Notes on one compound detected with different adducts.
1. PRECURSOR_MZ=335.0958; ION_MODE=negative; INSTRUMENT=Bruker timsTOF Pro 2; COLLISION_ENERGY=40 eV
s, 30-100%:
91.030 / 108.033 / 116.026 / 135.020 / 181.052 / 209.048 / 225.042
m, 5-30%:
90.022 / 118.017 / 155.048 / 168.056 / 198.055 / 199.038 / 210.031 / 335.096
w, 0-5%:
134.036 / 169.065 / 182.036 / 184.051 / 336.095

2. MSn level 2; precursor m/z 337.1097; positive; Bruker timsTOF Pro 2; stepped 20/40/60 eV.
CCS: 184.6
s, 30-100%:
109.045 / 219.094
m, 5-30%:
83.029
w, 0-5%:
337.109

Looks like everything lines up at 336.1031 from 335.0958 as [M-H]-, 336.1024 from 337.1097 as [M+H]+ neutral.
- What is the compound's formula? C18H13FN4O2
- Assign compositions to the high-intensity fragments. from the [M+H]+ precursor, 219.094 C12H12FN2O+, 109.045 C7H6F+
- Elucidated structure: N#Cc1c[nH]c(C(=O)Nc2cccn(Cc3ccc(F)cc3)c2=O)c1
